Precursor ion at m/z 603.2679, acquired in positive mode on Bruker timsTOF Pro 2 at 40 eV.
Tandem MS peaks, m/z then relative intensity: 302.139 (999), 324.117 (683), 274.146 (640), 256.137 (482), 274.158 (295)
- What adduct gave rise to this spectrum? [2M+H]+
- Elemental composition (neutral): C17H19NO4
- Note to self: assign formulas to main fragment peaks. 302.139 C17H20NO4+; 274.146 C16H20NO3+
- Inferred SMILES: O=C(C1Cc2ccccc21)N1CC2COCCC2(C(=O)O)C1
